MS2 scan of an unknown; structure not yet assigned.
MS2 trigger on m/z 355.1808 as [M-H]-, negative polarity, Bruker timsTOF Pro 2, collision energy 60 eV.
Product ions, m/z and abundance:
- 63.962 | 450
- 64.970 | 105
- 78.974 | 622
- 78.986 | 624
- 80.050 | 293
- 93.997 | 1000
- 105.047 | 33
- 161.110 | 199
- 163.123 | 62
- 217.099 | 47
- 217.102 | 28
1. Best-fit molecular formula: C16H28N4O3S
2. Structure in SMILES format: CNC(=O)c1ccc(C2CCCCN2CCCNS(C)(=O)=O)n1C
